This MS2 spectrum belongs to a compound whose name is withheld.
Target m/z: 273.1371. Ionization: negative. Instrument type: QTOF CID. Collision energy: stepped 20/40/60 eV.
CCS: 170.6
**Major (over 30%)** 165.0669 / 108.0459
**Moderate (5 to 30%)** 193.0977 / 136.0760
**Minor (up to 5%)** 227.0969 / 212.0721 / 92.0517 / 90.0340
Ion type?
[M-H]-
Annotate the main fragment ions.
193.0977 C10H13N2O2-; 165.0669 C8H9N2O2-; 136.0760 C8H10NO-; 108.0459 C6H6NO-
m/z 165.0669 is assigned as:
C8H9N2O2-
Molecular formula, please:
C14H18N4O2
RDBE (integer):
8
Tentative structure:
CCOc1nc(C)ccc1C(=O)N(C)Cc1c[nH]cn1
Proposed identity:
2-ethoxy-N-[(1H-imidazol-4-yl)methyl]-N,6-dimethylpyridine-3-carboxamide
